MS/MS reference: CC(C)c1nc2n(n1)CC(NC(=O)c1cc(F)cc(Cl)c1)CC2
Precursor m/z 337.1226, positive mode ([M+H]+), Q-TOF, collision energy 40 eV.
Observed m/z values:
strong (>30%): 156.9854 164.1185
medium (5-30%): 122.0717 128.9906 138.1031 148.0875 149.0948 152.1187 182.1292 337.1230
weak (<5%): 95.0610 97.0763 125.0951 162.1028
Ion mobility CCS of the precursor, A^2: 183.8
